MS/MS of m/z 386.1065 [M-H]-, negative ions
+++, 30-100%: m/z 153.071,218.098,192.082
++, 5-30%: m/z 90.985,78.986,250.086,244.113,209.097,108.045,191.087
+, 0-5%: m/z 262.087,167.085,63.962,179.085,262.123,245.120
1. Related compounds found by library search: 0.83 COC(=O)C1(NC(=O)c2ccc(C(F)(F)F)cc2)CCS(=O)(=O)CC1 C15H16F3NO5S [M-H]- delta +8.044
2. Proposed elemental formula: C20H21NO5S
3. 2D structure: COC(=O)C1(NC(=O)c2ccc(-c3ccccc3)cc2)CCS(=O)(=O)CC1
4. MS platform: Bruker timsTOF Pro 2
5. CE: 60 eV
6. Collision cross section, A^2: 207.2
